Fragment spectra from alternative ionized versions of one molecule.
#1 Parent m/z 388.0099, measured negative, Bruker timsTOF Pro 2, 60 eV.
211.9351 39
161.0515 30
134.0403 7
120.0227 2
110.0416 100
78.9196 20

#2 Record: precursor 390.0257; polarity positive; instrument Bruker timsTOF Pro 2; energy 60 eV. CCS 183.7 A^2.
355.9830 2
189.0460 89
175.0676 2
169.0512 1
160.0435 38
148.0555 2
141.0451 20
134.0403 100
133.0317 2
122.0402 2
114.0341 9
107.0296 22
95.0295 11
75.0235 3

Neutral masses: 389.0172 from 388.0099 as [M-H]-; 389.0184 from 390.0257 as [M+H]+.
FORMULA: C17H13BrFN3O2
FRAGMENTS: from the [M-H]- precursor, 211.9351 C7H3BrNO2-, 161.0515 C9H6FN2-, 78.9196 Br-
SMILES: COc1ccc(Br)cc1NC(=O)c1ccn(-c2ccc(F)cc2)n1
NAME: N-(5-bromo-2-methoxyphenyl)-1-(4-fluorophenyl)-1H-pyrazole-3-carboxamide
